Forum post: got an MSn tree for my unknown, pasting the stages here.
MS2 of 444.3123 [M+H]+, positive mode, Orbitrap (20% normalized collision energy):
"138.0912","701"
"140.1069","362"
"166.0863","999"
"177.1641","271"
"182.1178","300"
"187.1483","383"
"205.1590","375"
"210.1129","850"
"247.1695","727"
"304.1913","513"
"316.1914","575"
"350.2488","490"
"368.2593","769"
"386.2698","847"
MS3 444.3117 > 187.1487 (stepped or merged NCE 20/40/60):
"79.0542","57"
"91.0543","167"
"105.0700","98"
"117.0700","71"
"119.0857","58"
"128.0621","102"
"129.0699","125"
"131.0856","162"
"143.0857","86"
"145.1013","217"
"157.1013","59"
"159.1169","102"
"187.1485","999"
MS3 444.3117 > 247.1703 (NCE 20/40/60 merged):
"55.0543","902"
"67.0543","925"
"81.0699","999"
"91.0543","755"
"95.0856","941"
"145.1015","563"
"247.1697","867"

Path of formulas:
C27H42NO4+ -(C11H19NO2)-> C16H23O2+
{"formula": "C27H41NO4", "smiles": "C1(C)(C)OC2CCC(=O)C34C(=O)NC(CC(C)C)C3C(C)C(C)=CC4C=C(C)CCC2O1"}
